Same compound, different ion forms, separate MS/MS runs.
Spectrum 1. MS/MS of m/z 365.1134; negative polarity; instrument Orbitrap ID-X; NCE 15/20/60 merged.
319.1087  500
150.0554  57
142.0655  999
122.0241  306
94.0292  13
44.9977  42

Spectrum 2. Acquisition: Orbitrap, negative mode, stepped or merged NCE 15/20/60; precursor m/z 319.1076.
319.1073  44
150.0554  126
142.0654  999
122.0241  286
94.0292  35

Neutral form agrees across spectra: 320.1152 from 365.1134 as [M+HCOO]-; 320.1149 from 319.1076 as [M-H]-.
Best-fit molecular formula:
C19H16N2O3
Major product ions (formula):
from the [M+HCOO]- precursor, 319.1087 C19H15N2O3-; 150.0554 C8H8NO2-; 142.0655 C10H8N-; 122.0241 C6H4NO2-
Structural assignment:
O=C(Nc1ccc2c(c1)OCCO2)Nc1cccc2ccccc12
